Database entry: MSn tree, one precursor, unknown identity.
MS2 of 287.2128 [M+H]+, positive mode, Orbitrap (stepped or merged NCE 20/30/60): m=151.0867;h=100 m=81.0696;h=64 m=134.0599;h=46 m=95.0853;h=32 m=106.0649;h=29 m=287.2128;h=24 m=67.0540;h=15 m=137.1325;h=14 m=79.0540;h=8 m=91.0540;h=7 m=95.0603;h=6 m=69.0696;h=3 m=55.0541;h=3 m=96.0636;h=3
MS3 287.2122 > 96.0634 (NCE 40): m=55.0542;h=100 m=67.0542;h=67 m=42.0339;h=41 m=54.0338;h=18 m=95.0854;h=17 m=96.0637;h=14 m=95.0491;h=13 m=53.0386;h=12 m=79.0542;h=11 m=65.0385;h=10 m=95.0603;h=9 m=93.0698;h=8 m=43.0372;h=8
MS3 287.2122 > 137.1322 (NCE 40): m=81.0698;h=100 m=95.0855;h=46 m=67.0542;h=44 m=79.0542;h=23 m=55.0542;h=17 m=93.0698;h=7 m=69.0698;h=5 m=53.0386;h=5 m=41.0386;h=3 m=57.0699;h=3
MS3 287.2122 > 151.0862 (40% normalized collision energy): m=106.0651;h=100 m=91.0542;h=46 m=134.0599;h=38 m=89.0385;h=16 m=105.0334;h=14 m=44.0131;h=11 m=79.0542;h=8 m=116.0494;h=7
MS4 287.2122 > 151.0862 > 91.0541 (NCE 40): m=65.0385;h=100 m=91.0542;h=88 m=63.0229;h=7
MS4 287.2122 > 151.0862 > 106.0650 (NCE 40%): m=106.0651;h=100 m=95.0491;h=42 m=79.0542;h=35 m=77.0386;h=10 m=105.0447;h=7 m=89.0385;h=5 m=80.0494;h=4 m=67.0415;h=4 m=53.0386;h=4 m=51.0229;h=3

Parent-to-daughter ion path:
C18H27N2O+ -(C8H10N2O)-> C10H17+
C18H27N2O+ -(C10H16)-> C8H11N2O+ -(CH4N2O)-> C7H7+
C18H27N2O+ -(C10H16)-> C8H11N2O+ -(CH3NO)-> C7H8N+
Question: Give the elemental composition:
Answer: C18H26N2O
Question: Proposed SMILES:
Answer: NC(=O)c1ccc(CNC2CCCCC23CCCC3)cc1
